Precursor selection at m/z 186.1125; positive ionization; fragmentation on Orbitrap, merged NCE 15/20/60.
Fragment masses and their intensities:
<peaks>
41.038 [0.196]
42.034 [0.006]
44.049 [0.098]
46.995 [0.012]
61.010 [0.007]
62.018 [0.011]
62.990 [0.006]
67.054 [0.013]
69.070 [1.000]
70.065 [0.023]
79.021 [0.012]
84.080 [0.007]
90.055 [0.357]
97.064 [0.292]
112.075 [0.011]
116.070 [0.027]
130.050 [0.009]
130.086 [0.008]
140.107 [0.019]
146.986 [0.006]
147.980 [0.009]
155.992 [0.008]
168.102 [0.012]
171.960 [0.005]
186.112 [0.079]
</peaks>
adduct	[M+H]+
candidate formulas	C9H15NO3 (+0.2 ppm)
formula	C9H15NO3
groups	carboxylic acid; amide
smiles	CC(NC(=O)C1CCCC1)C(=O)O
